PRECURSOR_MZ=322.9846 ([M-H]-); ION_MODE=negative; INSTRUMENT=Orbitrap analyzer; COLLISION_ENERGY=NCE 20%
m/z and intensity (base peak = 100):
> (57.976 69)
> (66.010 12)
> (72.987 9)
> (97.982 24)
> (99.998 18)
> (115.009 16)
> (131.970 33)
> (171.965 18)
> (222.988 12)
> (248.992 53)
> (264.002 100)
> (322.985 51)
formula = C10H8N6OS3
rdbe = 10
groups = amide; aniline nitrogen; thioether; benzene ring
smiles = Nc1nnc(SCC(=O)Nc2cccc3nsnc23)s1
